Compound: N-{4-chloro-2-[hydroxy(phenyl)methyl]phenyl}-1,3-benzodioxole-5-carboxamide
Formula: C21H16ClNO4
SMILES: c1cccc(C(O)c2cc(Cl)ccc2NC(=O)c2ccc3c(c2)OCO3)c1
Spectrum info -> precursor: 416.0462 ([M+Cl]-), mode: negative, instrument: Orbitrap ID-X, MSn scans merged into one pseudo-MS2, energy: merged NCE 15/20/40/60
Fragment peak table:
m/z 41.9984 4%; 65.0033 9%; 91.0189 46%; 93.0345 22%; 109.0293 19%; 121.0296 33%; 151.9905 7%; 165.0192 100%; 244.0166 5%; 246.0324 9%; 274.0274 19%; 380.0693 56%.
